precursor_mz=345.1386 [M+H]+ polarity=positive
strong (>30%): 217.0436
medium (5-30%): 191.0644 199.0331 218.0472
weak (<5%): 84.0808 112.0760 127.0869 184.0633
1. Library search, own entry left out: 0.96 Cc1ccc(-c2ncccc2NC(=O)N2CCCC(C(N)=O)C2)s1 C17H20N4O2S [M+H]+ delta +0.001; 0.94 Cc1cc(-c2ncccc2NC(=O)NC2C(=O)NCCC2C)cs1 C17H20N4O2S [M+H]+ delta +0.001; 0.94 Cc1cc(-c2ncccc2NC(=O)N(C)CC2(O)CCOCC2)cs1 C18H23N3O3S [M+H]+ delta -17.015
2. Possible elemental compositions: C18H26Cl2O2 (+1.0 ppm), C17H20N4O2S (+1.8 ppm), C12H21ClN8S (+4.3 ppm), C14H18F2N4O4 (+5.0 ppm); 72 CHNOPSFCl formulas within 10 ppm
3. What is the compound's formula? C17H20N4O2S
4. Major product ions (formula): 217.0436 C11H9N2OS+, 199.0331 C11H7N2S+, 191.0644 C10H11N2S+
5. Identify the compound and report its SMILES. Cc1cc(-c2ncccc2NC(=O)N2CCCC(C(N)=O)C2)cs1
6. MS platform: Bruker timsTOF Pro 2
7. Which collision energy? 40 eV
8. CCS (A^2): 179.1
